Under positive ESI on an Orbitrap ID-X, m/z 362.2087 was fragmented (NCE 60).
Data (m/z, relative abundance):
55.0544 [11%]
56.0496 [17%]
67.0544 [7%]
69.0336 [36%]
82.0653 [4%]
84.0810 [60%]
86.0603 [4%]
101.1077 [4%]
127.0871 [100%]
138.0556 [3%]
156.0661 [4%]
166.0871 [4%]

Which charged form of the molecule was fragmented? [M+H]+. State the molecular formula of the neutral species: C19H27N3O4. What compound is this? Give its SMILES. CCOc1cc(NC(=O)N2CCC(NC(=O)C3CC3)CC2)ccc1OC.
